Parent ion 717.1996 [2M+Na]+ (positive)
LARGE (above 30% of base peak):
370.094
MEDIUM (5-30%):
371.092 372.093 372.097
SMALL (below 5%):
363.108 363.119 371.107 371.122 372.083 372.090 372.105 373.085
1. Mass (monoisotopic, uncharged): 347.1037
2. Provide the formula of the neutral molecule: C17H18ClN3O3
3. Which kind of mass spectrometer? Bruker timsTOF Pro 2
4. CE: 20 eV
5. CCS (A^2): 253.1
